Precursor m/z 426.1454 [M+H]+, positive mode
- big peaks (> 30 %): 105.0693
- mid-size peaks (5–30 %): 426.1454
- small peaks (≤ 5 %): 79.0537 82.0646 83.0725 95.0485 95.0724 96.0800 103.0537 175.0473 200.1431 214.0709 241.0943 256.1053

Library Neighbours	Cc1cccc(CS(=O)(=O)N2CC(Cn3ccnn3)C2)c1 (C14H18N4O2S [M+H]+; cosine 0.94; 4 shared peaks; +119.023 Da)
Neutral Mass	425.1385
Candidate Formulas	C18H25ClN5O3P (-0.5 ppm), C20H22F3N3O2S (-0.8 ppm), C15H17F6N7O (-4.1 ppm), C19H28N3O2PS2 (+4.9 ppm), C18H16FN9O3 (+5.0 ppm); 102 CHNOPSFCl formulas within 5 ppm
Formula	C20H22F3N3O2S
Groups	sulfonamide, benzene ring, pyridine, pyrrolidine, trifluoromethyl
Smiles	O=S(=O)(CCc1ccccc1)N1CCC2CN(c3ccc(C(F)(F)F)cn3)CC21
Instrument	Orbitrap ID-X
Collision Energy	NCE 45
